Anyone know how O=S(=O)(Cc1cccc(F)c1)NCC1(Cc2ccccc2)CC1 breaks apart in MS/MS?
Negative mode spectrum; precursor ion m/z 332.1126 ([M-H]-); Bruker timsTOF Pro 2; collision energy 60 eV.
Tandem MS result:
high (> 30 %): m/z 63.964 [O2S-]
mid (5–30 %): m/z 64.971 [HO2S-] / 78.975
low (≤ 5 %): m/z 77.965 [NO2S-] / 91.981 [CH2NO2S-] / 109.045 [C7H6F-]
